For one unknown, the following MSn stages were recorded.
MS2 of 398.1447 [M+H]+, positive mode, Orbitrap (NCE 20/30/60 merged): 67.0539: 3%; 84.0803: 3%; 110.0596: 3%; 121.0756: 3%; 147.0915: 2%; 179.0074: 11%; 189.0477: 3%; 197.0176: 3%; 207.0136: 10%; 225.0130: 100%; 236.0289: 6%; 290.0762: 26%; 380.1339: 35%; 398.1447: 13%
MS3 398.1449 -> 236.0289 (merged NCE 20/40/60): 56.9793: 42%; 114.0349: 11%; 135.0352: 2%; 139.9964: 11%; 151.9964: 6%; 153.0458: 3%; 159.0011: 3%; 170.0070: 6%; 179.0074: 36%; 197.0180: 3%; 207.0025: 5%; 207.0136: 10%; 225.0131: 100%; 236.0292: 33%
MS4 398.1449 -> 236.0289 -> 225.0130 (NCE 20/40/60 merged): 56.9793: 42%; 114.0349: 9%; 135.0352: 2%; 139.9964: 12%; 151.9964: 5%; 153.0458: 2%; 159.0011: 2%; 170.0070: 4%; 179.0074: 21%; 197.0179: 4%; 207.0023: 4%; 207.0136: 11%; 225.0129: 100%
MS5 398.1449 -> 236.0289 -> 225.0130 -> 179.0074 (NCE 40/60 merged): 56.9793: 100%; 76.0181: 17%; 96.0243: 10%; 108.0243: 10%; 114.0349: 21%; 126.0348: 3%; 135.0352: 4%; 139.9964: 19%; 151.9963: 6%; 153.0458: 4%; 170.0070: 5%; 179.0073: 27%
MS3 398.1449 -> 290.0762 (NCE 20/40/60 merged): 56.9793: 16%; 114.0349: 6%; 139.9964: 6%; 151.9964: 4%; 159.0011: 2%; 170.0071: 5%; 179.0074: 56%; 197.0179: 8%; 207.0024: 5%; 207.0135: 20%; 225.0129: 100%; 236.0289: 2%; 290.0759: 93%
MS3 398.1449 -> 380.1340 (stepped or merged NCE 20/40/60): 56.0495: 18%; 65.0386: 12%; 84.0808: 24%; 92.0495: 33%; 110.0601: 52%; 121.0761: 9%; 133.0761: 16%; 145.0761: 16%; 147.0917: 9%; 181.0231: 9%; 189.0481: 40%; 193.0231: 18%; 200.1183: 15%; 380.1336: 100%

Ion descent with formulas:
C20H21FN5OS+ -(C10H14N2)-> C10H7FN3OS+
C20H21FN5OS+ -(C6H8N2)-> C14H13FN3OS+
C20H21FN5OS+ -(H2O)-> C20H19FN5S+
Q: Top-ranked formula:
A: C20H20FN5OS
Q: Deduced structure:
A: C(Nc1cccc(C)n1)C1CCCN1C(=O)c1csc(-c2ncccc2F)n1
